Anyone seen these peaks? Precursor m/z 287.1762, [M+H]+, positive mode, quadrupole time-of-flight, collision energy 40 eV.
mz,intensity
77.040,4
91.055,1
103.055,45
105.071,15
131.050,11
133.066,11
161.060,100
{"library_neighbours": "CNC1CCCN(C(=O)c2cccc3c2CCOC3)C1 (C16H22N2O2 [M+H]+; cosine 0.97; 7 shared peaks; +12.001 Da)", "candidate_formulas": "C17H22N2O2 (+2.8 ppm), C7H23FN8OS (-3.6 ppm), C16H27ClO2 (-3.6 ppm); 17 CHNOPSFCl formulas within 10 ppm", "formula": "C17H22N2O2", "fragments": "161.060 C10H9O2+; 133.066 C9H9O+; 131.050 C9H7O+; 105.071 C8H9+; 103.055 C8H7+", "name": "N-{3-aminospiro[3.3]heptan-1-yl}-3,4-dihydro-1H-2-benzopyran-5-carboxamide", "smiles": "NC1CC(NC(=O)c2cccc3c2CCOC3)C12CCC2"}
